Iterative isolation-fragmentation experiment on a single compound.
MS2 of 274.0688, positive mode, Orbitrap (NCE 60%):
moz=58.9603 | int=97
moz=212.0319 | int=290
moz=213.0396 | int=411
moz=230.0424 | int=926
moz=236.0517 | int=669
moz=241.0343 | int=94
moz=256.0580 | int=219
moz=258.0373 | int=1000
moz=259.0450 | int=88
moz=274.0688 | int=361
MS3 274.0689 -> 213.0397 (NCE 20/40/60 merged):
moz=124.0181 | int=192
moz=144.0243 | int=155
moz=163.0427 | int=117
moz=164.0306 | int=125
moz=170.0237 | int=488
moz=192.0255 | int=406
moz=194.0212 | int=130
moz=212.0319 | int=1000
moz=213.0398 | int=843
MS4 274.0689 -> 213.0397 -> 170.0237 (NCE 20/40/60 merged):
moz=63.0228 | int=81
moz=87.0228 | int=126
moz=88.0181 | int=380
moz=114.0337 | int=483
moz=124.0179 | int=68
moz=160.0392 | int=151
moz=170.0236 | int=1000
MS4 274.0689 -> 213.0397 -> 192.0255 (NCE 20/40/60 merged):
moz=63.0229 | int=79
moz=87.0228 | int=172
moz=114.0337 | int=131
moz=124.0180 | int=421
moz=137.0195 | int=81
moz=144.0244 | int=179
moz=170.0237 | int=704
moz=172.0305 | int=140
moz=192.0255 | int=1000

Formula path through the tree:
C12H11F3NO3+ -(C2H5O2)-> C10H6F3NO+ -(FH2)-> C10H4F2NO+
1. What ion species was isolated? [M+H]+
2. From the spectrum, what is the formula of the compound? C12H10F3NO3
3. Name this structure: 6,7-Dimethoxy-4-(trifluoromethyl)quinolin-2(1H)-one
4. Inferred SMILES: COc1cc2[nH]c(=O)cc(C(F)(F)F)c2cc1OC
